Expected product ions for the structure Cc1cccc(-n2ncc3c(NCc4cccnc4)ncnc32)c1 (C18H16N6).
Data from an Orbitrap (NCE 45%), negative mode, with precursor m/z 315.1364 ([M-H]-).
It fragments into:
strong (>30%): 222.0774 315.1353
medium (5-30%): 155.0606 196.0743 209.0822 223.0852
weak (<5%): 64.0061 65.0139 90.0091 131.0607 132.0310 156.0559 182.0718 195.0667 288.1242 299.1166
